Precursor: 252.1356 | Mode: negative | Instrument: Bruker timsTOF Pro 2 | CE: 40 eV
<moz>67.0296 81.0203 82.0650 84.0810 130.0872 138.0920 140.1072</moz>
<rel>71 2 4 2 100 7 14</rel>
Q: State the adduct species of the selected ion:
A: [M-H]-
Q: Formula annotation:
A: C12H19N3O3
Q: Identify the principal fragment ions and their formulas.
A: 140.1072 C8H14NO-, 130.0872 C6H12NO2-, 67.0296 C3H3N2-
Q: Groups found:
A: carboxylic acid, amide, imidazole
Q: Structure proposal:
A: CCC(C)C(NC(=O)CCn1ccnc1)C(=O)O
